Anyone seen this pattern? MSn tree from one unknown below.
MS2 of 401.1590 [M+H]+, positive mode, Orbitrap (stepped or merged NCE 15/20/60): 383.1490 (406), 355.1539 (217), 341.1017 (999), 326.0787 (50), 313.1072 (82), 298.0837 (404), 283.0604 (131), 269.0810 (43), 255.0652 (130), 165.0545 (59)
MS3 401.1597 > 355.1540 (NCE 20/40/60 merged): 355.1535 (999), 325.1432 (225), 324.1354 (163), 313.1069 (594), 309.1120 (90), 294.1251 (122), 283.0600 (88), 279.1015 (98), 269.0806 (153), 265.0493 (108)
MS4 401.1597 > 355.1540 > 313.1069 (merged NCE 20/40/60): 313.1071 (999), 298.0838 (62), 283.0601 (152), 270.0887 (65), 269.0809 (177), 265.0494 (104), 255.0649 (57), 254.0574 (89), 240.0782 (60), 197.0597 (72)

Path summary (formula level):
C22H25O7+ -(CH2O2)-> C21H23O5+ -(C3H6)-> C18H17O5+
FORMULA	C22H24O7
CLASS	Tannins
SMILES	COC1=C(OC)C(=O)C23C(=C1)CC(C)C2(C)C(O)c1cc2c(c(OC)c13)OCO2
NAME	Heteroclitin G
MAIN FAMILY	Schisandraceae
